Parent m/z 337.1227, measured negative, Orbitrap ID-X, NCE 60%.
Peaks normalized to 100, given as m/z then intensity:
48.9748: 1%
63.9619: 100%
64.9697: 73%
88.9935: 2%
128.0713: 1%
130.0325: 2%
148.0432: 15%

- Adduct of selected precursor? [M-H]-
- Neutral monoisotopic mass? 338.1300
- Assign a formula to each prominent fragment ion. 148.0432 C5H10NO2S-; 64.9697 HO2S-; 63.9619 O2S-
- Assign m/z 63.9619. O2S-
- Chemical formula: C16H22N2O4S
- Double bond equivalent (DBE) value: 7
- Write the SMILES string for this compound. O=C(O)C1CCCN(S(=O)(=O)N(Cc2ccccc2)C2CC2)C1
